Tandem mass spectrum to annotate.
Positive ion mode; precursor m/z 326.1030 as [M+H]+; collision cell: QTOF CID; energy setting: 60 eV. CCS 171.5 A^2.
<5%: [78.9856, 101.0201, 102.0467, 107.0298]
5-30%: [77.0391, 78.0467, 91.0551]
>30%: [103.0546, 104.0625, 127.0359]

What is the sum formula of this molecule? C16H17F2NO2S
Report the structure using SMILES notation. CS(=O)(=O)CC(NCc1ccc(F)c(F)c1)c1ccccc1
